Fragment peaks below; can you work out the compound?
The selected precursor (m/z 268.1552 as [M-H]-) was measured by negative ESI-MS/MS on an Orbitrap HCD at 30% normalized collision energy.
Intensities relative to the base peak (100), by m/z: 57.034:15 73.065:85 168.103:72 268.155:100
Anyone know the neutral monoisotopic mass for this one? 269.1627
Precursor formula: C14H22NO4-
Assign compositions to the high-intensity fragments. 168.103 C9H14NO2-; 73.065 C4H9O-; 57.034 C3H5O-
Formula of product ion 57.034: C3H5O-
What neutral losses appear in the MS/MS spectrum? C5H8O2 (C5H8O2 (Boc group as isobutene + CO2)) to 168.103
Write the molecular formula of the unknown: C14H23NO4
double_bond_equivalents: 4
Which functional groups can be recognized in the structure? carboxylic acid; carbamate; piperidine
Identify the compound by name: 1-Boc-4-allyl-4-piperidinecarboxylic Acid
Molecular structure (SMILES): C=CCC1(C(=O)O)CCN(C(=O)OC(C)(C)C)CC1
